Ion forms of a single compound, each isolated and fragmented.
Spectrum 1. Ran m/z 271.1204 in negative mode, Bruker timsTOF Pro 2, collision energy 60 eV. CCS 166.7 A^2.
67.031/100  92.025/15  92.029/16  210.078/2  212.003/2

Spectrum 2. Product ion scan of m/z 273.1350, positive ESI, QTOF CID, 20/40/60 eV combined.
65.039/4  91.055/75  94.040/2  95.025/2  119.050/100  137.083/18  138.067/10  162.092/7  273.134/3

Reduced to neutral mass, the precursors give 272.1277 from 271.1204 as [M-H]-, 272.1277 from 273.1350 as [M+H]+.
Neutral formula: C14H16N4O2. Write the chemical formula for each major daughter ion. from the [M+H]+ precursor, 162.092 C10H12NO+; 138.067 C6H8N3O+; 137.083 C6H9N4+; 119.050 C8H7O+; 91.055 C7H7+. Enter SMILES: Cc1ccccc1C(=O)NCCNC(=O)c1ccn[nH]1.
